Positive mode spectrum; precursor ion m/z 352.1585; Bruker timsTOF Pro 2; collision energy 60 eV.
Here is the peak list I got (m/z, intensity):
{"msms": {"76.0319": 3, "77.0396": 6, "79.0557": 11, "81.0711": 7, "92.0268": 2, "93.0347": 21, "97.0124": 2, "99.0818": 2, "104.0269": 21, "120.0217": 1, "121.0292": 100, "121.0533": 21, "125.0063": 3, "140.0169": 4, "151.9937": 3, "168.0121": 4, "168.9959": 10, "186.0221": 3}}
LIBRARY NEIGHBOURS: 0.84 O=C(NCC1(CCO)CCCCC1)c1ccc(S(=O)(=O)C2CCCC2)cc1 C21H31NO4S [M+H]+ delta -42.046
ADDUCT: [M+H]+
FORMULA: C18H25NO4S
PRECURSOR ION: C18H26NO4S+
DIAGNOSTIC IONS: 77.0396 = phenyl
NAME: 4-(cyclopentanesulfonyl)-N-{[1-(2-hydroxyethyl)cyclopropyl]methyl}benzamide
SMILES: N(CC1(CCO)CC1)C(=O)c1ccc(S(=O)(=O)C2CCCC2)cc1
